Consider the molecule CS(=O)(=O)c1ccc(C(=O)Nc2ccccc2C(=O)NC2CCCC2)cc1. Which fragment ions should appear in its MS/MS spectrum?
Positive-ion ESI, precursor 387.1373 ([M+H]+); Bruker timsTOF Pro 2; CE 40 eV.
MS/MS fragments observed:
302.049 [100]
183.012 [50]
146.024 [16]
86.096 [16]
223.063 [12]
121.029 [9]
224.070 [8]
304.046 [8]
239.057 [3]
69.070 [3]
185.012 [2]
CCS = 202.7
